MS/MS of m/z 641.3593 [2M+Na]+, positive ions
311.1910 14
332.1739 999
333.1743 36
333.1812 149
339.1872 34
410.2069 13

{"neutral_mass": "309.1853", "formula": "C16H24FN3O2", "fragments": "332.1739 C16H24FN3NaO2+", "instrument": "Bruker timsTOF Pro 2", "collision_energy": "20 eV", "ccs": "255.5"}
